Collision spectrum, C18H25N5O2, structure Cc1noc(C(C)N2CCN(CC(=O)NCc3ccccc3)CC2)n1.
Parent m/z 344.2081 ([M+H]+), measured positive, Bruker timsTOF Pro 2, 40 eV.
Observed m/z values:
intense: [112.1000 [C6H12N2+] / 125.1080 [C7H13N2+] / 260.1770 [C15H22N3O+]]
moderate: [82.0658 [C5H8N+] / 91.0548 [C7H7+] / 97.0768 [C5H9N2+] / 111.0923 [C6H11N2+] / 231.1376]
faint: [83.0611 [C4H7N2+] / 84.0814 [C5H10N+] / 99.0924 [C5H11N2+] / 163.0396]
Ion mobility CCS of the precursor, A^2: 191.1
